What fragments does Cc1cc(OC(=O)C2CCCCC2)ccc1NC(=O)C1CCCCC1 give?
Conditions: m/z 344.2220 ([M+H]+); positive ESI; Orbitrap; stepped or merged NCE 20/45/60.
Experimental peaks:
(55.0539, 41) (83.0850, 84) (124.0752, 10) (234.1489, 28) (248.1280, 5) (344.2221, 100)
